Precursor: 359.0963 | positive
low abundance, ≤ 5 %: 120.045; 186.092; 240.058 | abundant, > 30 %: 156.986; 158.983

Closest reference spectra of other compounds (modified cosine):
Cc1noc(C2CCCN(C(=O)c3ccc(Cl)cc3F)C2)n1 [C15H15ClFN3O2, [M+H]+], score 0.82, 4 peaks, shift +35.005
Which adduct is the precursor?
[M+H]+
Empirical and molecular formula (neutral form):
C19H16ClFN2O2
For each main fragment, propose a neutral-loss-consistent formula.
156.986 C7H3ClFO+
Degree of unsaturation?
12
Which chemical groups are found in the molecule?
amide, benzene ring, piperidine, aryl fluoride, aryl chloride
Which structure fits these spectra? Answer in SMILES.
O=C(c1ccc(Cl)cc1F)N1CCCCC1c1nc2ccccc2o1
Instrument:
Bruker timsTOF Pro 2
CE:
40 eV
Collision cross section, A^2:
181.8
